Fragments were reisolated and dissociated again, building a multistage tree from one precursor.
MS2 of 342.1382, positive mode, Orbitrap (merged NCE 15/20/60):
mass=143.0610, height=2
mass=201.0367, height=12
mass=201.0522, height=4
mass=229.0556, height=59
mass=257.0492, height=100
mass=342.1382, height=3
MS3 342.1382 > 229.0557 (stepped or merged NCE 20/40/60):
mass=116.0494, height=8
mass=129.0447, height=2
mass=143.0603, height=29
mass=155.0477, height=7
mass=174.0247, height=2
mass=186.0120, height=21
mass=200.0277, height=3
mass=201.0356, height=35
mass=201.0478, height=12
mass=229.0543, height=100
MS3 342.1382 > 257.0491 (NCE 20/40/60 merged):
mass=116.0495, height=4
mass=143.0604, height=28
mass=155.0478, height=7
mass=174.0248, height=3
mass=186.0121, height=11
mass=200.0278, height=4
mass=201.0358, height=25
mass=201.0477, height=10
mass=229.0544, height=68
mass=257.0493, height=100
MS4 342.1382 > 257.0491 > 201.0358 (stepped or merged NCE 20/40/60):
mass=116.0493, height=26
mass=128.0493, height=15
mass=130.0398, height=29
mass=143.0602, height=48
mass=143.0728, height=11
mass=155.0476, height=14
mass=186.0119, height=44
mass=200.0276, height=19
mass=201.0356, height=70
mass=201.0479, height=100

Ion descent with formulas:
C17H20N5OS+ -(C5H11N)-> C12H9N4OS+
{"adduct": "[M+H]+", "formula": "C17H19N5OS", "smiles": "Cn1c2ccccc2c2nnc(SCC(=O)N3CCCCC3)nc21"}
